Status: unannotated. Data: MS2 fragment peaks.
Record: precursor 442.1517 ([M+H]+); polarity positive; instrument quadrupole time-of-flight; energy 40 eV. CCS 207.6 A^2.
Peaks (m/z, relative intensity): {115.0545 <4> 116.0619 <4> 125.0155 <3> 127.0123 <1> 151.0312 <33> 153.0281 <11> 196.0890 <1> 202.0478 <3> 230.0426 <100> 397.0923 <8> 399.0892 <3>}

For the [M+H]+ case the neutral comes to 442.1517 - 1.0073 = 441.1444 Da.
formula_candidates=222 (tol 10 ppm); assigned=C21H23ClF3N3O2; error=+3.0 ppm; rdbe=10
How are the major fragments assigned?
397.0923 C19H17ClF3N2O2+, loss of dimethylamine or ethylamine (C2H7N)
230.0426 C10H7F3NO2+, loss of C11H17ClN2
125.0155 C7H6Cl+, loss of C14H18F3N3O2; chlorobenzyl
115.0545 C9H7+, loss of C12H17ClF3N3O2
Fragment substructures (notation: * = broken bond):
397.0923 *CC(CNC(=O)c1cc(NC(C)=O)cc(C(F)(F)F)c1)c1ccc(Cl)cc1
230.0426 *C(=O)c1cc(NC(C)=O)cc(C(F)(F)F)c1
125.0155 *C(*)c1ccc(Cl)cc1
All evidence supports C21H23ClF3N3O2 with the connectivity CC(=O)Nc1cc(C(=O)NCC(CN(C)C)c2ccc(Cl)cc2)cc(C(F)(F)F)c1.
